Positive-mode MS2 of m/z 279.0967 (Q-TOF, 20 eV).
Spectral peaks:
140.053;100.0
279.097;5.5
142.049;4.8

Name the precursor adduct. [M+H]+. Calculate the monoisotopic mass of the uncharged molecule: 278.0889. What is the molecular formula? C14H15FN2OS. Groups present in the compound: amide, benzene ring, thiazole, aryl fluoride. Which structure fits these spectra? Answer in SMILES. CCc1nc(C(C)NC(=O)c2cccc(F)c2)cs1.
